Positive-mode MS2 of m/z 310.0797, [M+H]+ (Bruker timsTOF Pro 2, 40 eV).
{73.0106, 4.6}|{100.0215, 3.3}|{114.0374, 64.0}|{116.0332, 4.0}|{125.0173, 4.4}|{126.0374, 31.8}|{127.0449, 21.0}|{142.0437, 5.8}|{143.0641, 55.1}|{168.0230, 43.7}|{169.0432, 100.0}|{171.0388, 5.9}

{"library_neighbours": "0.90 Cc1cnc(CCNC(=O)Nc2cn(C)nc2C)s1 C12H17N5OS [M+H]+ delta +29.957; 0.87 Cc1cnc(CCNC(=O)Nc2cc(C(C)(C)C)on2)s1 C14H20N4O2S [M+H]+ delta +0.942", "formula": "C12H15N5OS2", "fragments": "169.0432 C7H9N2OS+, 168.0230 C6H6N3OS+, 143.0641 C6H11N2S+, 142.0437 C5H8N3S+, 127.0449 C6H9NS+, 126.0374 C6H8NS+, 125.0173 C5H5N2S+, 114.0374 C5H8NS+", "smiles": "Cc1nc(C)c(CNC(=O)Nc2nnc(C3CC3)s2)s1"}
